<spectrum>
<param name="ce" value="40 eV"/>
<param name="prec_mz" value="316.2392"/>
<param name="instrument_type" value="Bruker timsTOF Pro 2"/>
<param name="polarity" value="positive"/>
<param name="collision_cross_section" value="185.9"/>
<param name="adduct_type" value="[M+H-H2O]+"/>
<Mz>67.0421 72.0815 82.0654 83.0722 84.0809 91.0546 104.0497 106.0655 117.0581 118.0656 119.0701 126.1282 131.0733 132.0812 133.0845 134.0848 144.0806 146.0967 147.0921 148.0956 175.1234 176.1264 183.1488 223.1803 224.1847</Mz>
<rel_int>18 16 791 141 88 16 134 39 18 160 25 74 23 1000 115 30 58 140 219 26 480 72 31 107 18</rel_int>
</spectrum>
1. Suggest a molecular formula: C19H31N3O2
2. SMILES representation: CNC(=O)COc1ccccc1CNC1CC(C)(C)NC(C)(C)C1
